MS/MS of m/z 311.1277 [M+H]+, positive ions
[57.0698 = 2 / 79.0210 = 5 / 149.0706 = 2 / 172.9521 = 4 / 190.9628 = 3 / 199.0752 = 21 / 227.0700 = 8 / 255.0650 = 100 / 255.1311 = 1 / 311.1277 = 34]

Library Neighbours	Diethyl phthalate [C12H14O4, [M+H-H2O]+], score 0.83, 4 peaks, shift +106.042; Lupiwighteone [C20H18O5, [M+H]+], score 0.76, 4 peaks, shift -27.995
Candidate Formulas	C19H18O4 (-0.3 ppm), C7H18F4N6OS (+1.7 ppm), C14H27ClOS2 (+4.0 ppm), C13H27O2PS2 (+4.6 ppm), C20H14N4 (-4.6 ppm); 24 CHNOPSFCl formulas within 5 ppm
Formula	C19H18O4
Fragments	255.0650 C15H11O4+, 227.0700 C14H11O3+
Groups	phenol, benzene ring
Smiles	CCCCOc1ccc(-c2cc3ccc(O)cc3oc2=O)cc1
Instrument	Orbitrap ID-X
Collision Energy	NCE 30
